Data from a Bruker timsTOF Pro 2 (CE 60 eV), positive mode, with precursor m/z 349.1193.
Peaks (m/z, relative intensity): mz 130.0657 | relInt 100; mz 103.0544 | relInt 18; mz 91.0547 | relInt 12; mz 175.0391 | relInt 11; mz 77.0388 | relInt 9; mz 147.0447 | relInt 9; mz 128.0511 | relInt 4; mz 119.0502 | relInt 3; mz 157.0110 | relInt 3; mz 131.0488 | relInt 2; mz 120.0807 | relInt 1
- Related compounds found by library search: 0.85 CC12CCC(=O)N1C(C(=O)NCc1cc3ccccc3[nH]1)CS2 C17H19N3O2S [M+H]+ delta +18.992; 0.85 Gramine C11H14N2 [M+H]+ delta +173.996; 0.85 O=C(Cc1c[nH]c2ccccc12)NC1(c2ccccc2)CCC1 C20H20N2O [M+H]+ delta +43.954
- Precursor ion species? [M+H]+
- Candidate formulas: C20H16N2O4 (+2.9 ppm), C13H18F6N2S (+7.3 ppm), C13H21N2O7P (+9.7 ppm); 98 CHNOPSFCl formulas within 10 ppm
- MolecularFormula: C20H16N2O4
- MS2 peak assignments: 175.0391 C10H7O3+, 147.0447 C9H7O2+, 130.0657 C9H8N+, 128.0511 C9H6N+, 119.0502 C8H7O+, 103.0544 C8H7+, 91.0547 C7H7+, 77.0388 C6H5+
- Structure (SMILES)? O=C(Cc1c[nH]c2ccccc12)NCc1c(C(=O)O)oc2ccccc12
